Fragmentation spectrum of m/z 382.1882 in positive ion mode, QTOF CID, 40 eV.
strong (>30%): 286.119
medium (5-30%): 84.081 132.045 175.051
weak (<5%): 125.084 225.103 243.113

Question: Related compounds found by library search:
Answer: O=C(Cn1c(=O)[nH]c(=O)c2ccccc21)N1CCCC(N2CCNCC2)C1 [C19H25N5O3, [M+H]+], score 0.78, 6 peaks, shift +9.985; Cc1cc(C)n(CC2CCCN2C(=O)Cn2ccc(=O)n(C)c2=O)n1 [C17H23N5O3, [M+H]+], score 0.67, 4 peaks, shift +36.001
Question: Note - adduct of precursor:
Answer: [M+H]+
Question: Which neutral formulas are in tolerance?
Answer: C15H26F3N5OS (-0.2 ppm), C20H23N5O3 (+2.2 ppm), C12H27F4N5O2S (-3.2 ppm), C11H28N9O2PS (-3.9 ppm), C17H25ClFN7 (-9.1 ppm); 60 CHNOPSFCl formulas within 10 ppm
Question: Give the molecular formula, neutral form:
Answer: C20H23N5O3
Question: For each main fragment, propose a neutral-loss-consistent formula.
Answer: 286.119 C15H16N3O3+, 175.051 C9H7N2O2+, 84.081 C5H10N+
Question: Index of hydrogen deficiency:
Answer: 12
Question: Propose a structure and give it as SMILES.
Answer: CCc1nccn1CC1CCCN1C(=O)Cn1c(=O)[nH]c(=O)c2ccccc21
